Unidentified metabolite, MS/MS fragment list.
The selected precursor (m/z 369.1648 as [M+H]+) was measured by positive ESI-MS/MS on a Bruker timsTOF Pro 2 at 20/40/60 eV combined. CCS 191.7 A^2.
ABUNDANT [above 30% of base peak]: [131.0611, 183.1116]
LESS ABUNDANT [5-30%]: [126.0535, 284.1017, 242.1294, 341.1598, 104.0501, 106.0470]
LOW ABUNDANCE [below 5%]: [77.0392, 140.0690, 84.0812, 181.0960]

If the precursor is [M+H]+, then M = 369.1648 - 1.0073 = 368.1575 Da.
Of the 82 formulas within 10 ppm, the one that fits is C16H19F3N6O (+0.8 ppm, RDBE 9).
Sub-formulas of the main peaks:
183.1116 C7H14F3N2+, loss of C9H6N4O
126.0535 C4H7F3N+, loss of C12H13N5O
106.0470 C4H6F2N+, loss of C12H14FN5O
Substructure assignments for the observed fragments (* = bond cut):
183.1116 *N1CCN(CC(F)(F)F)C(C)C1
Solution: 1-[3-methyl-4-(2,2,2-trifluoroethyl)piperazin-1-yl]-2-[4-(1H-1,2,3,4-tetrazol-1-yl)phenyl]ethan-1-one (C16H19F3N6O), SMILES CC1CN(C(=O)Cc2ccc(-n3cnnn3)cc2)CCN1CC(F)(F)F.
